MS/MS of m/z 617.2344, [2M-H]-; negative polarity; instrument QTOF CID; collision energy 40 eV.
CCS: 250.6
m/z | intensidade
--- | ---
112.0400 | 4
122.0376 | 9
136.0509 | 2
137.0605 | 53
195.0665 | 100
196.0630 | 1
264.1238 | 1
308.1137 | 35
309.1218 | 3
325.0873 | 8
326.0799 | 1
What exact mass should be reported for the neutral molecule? 309.1212. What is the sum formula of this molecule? C15H19NO6. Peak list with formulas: 308.1137 C15H18NO6-, 137.0605 C8H9O2-, 122.0376 C7H6O2-. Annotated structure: O=C(COc1ccc(C)cc1OC)N1CCOCC1C(=O)O.
